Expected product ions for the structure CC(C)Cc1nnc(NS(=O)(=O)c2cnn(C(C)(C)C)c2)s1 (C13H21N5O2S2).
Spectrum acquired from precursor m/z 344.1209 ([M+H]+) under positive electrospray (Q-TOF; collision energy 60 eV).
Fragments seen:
>30%: 114.9969,130.9919
5-30%: 75.0022,83.0251,115.0205,142.0440,157.0675,158.0756
